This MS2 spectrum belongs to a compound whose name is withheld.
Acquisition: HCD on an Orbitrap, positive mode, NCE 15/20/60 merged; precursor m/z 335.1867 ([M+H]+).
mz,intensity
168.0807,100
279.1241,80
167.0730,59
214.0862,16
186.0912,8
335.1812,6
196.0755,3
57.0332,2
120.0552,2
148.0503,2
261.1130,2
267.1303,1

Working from [M+H]+: M = 335.1867 - 1.0073 = 334.1794 Da.
Candidate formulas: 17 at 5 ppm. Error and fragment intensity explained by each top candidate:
C20H22N4O +0.2 ppm, 93%
C10H20F2N10O +1.4 ppm, 93%
C17H23FN4O2 -3.2 ppm, 68%
C18H27N2O2P -4.8 ppm, 67%
C13H19FN10 +4.8 ppm, 59%
Fragment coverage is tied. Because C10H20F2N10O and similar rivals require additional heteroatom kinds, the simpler C20H22N4O is chosen (+0.2 ppm; RDBE 12).
Fragment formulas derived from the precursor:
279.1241 C16H15N4O+, loss of butene (C4H8)
196.0755 C13H10NO+, loss of C7H13N3
168.0807 C12H10N+, loss of C8H13N3O
167.0730 C12H9N+, loss of C8H14N3O
The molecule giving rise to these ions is CC(C)(C)n1nccc1NC(=O)c1nc2ccccc2cc1C1CC1 (C20H22N4O).
